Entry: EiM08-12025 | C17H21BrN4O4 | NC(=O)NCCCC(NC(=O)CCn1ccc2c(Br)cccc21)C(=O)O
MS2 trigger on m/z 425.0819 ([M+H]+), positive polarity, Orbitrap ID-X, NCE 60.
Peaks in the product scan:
70.0648   22; 113.0706   6; 114.0547   4; 129.0571   10; 130.0649   7; 144.0806   2; 207.9758   100
